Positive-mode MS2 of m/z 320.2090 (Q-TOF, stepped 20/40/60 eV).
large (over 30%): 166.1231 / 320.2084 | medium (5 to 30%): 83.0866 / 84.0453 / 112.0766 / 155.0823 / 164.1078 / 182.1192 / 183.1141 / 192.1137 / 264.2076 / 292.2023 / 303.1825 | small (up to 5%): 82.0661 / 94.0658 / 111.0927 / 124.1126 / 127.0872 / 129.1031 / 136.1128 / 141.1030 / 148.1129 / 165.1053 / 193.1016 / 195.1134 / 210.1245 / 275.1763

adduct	[M+H]+
formula	C16H25N5O2
smiles	O=C(c1nnn(CC2CCCC2)c1C)N1CCC(CC(N)=O)C1
